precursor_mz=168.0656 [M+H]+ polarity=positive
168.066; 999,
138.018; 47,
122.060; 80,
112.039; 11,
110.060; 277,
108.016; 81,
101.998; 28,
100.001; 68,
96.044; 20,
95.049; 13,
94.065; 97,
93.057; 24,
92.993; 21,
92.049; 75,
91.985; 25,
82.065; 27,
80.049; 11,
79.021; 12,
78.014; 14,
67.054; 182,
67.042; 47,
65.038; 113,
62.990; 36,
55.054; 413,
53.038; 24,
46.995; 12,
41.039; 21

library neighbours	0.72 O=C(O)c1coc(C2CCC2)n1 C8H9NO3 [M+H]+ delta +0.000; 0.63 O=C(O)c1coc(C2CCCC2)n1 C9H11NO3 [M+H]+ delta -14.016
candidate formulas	C8H9NO3 (+0.5 ppm), C6H11F2NS (+1.8 ppm)
formula	C8H9NO3
smiles	O=C(O)c1coc(CC2CC2)n1
instrument	Orbitrap ID-X, MSn scans merged into one pseudo-MS2
collision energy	merged NCE 20/30/40/45/60
